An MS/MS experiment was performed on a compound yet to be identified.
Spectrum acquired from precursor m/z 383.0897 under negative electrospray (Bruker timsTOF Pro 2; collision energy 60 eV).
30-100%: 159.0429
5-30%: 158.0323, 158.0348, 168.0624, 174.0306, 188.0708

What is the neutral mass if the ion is [M+HCOO]-? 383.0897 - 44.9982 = 338.0915 Da.
Formula: C13H17F3N2O3S, +0.9 ppm, RDBE 5 (one of 94 candidates at 10 ppm).
Product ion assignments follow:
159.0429 C8H6F3-, loss of C6H12N2O5S
158.0348 C8H5F3-, loss of C6H13N2O5S
Give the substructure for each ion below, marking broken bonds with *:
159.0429 *c1ccc(C)c(C(F)(F)F)c1
158.0348 *c1ccc(C)c(C(F)(F)F)c1
Note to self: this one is CCN(CC(=O)NC)S(=O)(=O)c1ccc(C)c(C(F)(F)F)c1, C13H17F3N2O3S.
